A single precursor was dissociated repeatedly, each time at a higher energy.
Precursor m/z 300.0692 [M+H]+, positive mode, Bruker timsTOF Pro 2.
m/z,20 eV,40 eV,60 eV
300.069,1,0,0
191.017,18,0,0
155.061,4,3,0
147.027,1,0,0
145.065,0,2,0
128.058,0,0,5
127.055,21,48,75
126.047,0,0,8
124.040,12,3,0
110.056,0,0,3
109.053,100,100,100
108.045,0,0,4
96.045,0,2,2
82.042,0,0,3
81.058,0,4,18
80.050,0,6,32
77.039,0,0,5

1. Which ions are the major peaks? 191.017 C10H7O2S+; 127.055 C10H7+; 109.053 C6H7NO+; 81.058 C5H7N+; 80.050 C5H6N+
2. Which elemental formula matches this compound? C16H13NO3S
3. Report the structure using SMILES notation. O=S(=O)(Nc1cccc(O)c1)c1ccc2ccccc2c1
4. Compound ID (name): N-(3-hydroxyphenyl)naphthalene-2-sulfonamide
